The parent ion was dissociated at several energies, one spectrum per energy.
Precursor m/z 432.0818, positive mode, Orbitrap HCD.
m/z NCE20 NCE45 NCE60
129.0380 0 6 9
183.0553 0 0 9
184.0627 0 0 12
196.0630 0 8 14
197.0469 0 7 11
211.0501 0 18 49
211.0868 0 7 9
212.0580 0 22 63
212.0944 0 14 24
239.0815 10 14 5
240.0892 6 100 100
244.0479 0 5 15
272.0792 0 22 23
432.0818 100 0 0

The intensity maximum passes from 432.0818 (C20H16F2N3O4S+) at low energy to 240.0892 (C14H12N2O2+) at high energy.
1. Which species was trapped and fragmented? [M+H]+
2. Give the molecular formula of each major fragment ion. 240.0892 C14H12N2O2+; 239.0815 C14H11N2O2+; 212.0944 C13H12N2O+; 212.0580 C12H8N2O2+; 211.0501 C12H7N2O2+; 197.0469 C12H7NO2+
3. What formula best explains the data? C20H15F2N3O4S
4. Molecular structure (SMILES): CCN1C(=O)c2cc(S(=O)(=O)Nc3cc(F)ccc3F)ccc2Oc2cccnc21
